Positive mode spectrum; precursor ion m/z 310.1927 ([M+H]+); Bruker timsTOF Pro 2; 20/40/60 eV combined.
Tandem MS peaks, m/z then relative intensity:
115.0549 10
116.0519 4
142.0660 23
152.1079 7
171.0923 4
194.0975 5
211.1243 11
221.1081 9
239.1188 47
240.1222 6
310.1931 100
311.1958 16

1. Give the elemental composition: C19H23N3O
2. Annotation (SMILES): Cc1cc2ccccc2nc1N1CCC(C(=O)N2CCCC2)C1
3. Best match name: 3-methyl-2-[3-(pyrrolidine-1-carbonyl)pyrrolidin-1-yl]quinoline
